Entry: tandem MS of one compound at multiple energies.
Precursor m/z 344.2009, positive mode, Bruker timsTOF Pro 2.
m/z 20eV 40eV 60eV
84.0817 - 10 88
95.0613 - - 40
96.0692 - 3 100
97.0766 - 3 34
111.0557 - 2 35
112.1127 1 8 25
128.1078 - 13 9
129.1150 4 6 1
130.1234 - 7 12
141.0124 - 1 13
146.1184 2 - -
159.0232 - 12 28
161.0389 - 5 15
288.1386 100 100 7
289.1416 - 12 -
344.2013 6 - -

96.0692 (C5H8N2+) becomes the base peak at high energy, while 288.1386 (C12H22N3O3S+) holds that role at low energy.
1. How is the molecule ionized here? [M+H]+
2. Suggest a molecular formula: C16H29N3O3S
3. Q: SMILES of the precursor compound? Cc1nn(C(C)(C)C)c(C)c1S(=O)(=O)N1CC(C)OC(C)(C)C1
